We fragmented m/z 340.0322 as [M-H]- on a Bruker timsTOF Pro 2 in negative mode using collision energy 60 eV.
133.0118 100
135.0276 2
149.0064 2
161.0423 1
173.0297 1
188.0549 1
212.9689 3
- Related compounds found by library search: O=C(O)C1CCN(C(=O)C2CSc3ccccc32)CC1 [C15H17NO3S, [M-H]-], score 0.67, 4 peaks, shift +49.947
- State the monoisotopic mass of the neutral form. 341.0392
- Molecular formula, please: C14H15NO5S2
- Peak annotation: 133.0118 C8H5S-
- SMILES: CC1OCCN(S(=O)(=O)c2csc3ccccc23)C1C(=O)O
